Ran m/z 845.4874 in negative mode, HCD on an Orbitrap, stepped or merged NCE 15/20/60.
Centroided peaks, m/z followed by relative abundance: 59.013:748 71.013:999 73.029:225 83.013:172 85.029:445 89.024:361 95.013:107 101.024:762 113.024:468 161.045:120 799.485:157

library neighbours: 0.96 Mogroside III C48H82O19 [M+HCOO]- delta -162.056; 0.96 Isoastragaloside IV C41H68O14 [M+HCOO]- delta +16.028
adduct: [M+HCOO]-
formula: C42H72O14
fragments: 113.024 C5H5O3-; 101.024 C4H5O3-; 85.029 C4H5O2-; 71.013 C3H3O2-; 59.013 C2H3O2-
name: Mogroside II-A
smiles: CC(CCC(OC1OC(CO)C(O)C(O)C1OC1OC(CO)C(O)C(O)C1O)C(C)(C)O)C1CCC2(C)C3CC=C4C(CCC(O)C4(C)C)C3(C)C(O)CC12C
